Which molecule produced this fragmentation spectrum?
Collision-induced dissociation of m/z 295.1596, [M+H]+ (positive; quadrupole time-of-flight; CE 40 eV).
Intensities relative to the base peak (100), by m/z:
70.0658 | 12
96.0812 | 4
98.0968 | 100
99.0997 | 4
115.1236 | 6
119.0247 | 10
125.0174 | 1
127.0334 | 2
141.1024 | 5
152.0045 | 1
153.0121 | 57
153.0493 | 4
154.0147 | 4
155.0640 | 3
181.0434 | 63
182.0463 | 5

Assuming [M+H]+, subtracting the adduct gives 295.1596 - 1.0073 = 294.1523 Da for the neutral.
How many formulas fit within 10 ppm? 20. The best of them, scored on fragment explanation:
C14H22N4OS +3.0 ppm, 93%
C13H24ClFN2O2 +4.4 ppm, 89%
C12H24FN2O3P +5.0 ppm, 89%
C16H20F2N2O -7.0 ppm, 48%
Of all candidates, C14H22N4OS explains the product ions best (+3.0 ppm, RDBE 6).
What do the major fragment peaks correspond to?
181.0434 C8H9N2OS+, loss of C6H14N2
153.0493 C7H9N2S+, loss of C7H14N2O
153.0121 C6H5N2OS+, loss of C8H18N2
141.1024 C7H13N2O+, loss of C7H10N2S
119.0247 C6H3N2O+, loss of C8H20N2S
115.1236 C6H15N2+, loss of C8H8N2OS
98.0968 C6H12N+, loss of C8H11N3OS
96.0812 C6H10N+, loss of C8H13N3OS
70.0658 C4H8N+, loss of C10H15N3OS
Fragments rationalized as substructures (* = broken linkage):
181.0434 *C(=O)Nc1ccc(SCC)nc1
153.0493 *Nc1ccc(SCC)nc1
153.0121 *Sc1ccc(NC(*)=O)cn1
141.1024 *C(=O)NC1CCN(C)CC1
Pretty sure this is 3-[6-(ethylsulfanyl)pyridin-3-yl]-1-(1-methylpiperidin-4-yl)urea, C14H22N4OS, SMILES CCSc1ccc(NC(=O)NC2CCN(C)CC2)cn1.
